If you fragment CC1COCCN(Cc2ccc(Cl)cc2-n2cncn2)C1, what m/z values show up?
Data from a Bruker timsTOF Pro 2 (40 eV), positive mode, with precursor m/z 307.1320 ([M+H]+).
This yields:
strong (>30%): 157.0641 192.0331 [C9H7ClN3+]
medium (5-30%): 165.0218
